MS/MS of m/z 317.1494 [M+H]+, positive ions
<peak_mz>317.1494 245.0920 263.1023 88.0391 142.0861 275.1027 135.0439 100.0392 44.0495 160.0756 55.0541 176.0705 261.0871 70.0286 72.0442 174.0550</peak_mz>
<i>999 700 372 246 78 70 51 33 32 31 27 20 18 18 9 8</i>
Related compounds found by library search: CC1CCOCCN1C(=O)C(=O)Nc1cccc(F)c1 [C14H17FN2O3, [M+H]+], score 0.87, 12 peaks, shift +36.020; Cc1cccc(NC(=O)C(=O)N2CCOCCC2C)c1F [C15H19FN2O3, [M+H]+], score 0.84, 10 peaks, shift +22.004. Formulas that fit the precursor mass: C17H20N2O4 (-0.6 ppm), C9H24N4O6S (+1.5 ppm), C17H26ClFS (-2.1 ppm), C12H21ClN6O2 (+2.1 ppm), C8H19F3N8S (+5.0 ppm); 23 CHNOPSFCl formulas within 5 ppm. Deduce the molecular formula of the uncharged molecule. C17H20N2O4. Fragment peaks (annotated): 275.1027 C14H15N2O4+; 263.1023 C13H15N2O4+; 245.0920 C13H13N2O3+; 160.0756 C10H10NO+; 142.0861 C7H12NO2+; 100.0392 C4H6NO2+; 88.0391 C3H6NO2+; 44.0495 C2H6N+. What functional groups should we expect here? amide, methoxy, benzene ring. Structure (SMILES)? o1nc(C(=O)N2CCOCCC2C)cc1-c1ccccc1OC. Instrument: Orbitrap ID-X. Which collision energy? 15% (normalized).
